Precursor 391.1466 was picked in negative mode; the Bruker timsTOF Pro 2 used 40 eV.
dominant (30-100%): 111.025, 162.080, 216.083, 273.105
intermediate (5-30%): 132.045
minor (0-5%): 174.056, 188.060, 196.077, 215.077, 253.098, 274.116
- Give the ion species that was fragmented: [M-H]-
- neutral_monoisotopic_mass: 392.1536
- Elemental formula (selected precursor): C23H20FN2O3-
- Propose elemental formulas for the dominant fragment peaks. 273.105 C15H14FN2O2-; 216.083 C13H11FNO-; 162.080 C9H10N2O-; 132.045 C8H6NO-; 111.025 C6H4FO-
- m/z 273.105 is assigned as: C15H14FN2O2-
- Determine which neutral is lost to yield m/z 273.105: C8H6O
- Deduce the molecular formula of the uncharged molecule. C23H21FN2O3
- What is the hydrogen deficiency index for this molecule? 14
- Which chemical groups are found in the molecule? amide; benzene ring; aryl fluoride
- Enter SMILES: O=C(Cc1ccccc1)NCC(=O)Nc1cccc(COc2cccc(F)c2)c1
